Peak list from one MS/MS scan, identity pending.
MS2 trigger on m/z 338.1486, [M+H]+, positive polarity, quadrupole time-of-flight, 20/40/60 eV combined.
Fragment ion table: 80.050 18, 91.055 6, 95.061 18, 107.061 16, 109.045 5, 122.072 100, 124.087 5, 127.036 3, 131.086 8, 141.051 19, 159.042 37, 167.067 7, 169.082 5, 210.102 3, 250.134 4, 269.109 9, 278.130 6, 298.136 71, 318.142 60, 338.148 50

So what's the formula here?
C17H18F3N3O
Assigned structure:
CC(Cc1cccc(C(F)(F)F)c1)C(=O)N1CCc2[nH]ncc2C1
